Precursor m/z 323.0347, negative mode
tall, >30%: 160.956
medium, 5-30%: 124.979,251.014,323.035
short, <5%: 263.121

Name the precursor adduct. [M-H]-
So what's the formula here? C15H14Cl2N2O2
Key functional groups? amide, benzene ring, pyridine, aryl chloride
Resolved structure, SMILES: CC(Oc1ccc(Cl)cc1Cl)C(=O)NCc1ccncc1
MS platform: Orbitrap ID-X
CE: merged NCE 15/20/60
